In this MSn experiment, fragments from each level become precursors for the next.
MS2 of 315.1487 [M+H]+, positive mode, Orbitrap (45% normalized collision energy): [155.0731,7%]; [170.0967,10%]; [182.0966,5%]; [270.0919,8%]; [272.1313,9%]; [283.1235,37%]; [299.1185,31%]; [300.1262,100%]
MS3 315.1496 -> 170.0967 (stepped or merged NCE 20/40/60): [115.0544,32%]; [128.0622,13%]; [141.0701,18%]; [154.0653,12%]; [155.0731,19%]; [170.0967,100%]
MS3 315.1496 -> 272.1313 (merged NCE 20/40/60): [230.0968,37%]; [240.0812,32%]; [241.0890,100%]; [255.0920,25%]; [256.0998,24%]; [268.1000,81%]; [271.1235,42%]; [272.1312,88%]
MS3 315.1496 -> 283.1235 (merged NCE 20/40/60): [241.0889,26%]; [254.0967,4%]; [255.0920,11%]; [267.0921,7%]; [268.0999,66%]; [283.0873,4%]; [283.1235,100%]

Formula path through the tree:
C21H19N2O+ -(C9H7NO)-> C12H12N+
C21H19N2O+ -(C2H3O)-> C19H16N2+
C21H19N2O+ -(CH4O)-> C20H15N2+
1. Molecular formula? C21H18N2O
2. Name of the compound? MAZ51
3. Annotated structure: CN(C)c1ccc(C=C2C(=O)Nc3ccccc32)c2ccccc12
